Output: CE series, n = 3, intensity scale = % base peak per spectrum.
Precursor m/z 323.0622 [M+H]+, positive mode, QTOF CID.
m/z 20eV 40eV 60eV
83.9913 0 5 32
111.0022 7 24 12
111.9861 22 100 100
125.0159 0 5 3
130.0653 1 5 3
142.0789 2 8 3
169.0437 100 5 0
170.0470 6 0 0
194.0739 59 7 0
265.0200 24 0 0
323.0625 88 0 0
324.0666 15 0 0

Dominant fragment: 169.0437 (C7H9N2OS+) at low energy, 111.9861 (C4H2NOS+) at high energy.
1. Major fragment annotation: 265.0200 C12H10ClN2OS+; 194.0739 C11H13ClN+; 169.0437 C7H9N2OS+; 111.9861 C4H2NOS+; 83.9913 C3H2NS+
2. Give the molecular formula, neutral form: C15H15ClN2O2S
3. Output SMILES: CC1COC(c2cccc(Cl)c2)CN1C(=O)c1cscn1
